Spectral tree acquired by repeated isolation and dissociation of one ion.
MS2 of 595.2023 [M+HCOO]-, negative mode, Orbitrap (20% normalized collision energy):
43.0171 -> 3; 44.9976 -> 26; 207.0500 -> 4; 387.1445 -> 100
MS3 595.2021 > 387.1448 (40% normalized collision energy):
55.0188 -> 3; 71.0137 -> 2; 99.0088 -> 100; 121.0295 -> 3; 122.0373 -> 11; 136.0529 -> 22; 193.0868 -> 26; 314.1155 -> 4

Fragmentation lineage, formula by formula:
C28H35O14- -(C7H12O7)-> C21H23O7-
formula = C27H34O12
np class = Shikimates and Phenylpropanoids > Lignans
smiles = COc1ccc(CC2COC(=O)C2(O)Cc2ccc(OC3OC(CO)C(O)C(O)C3O)c(OC)c2)cc1OC
name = Tracheloside
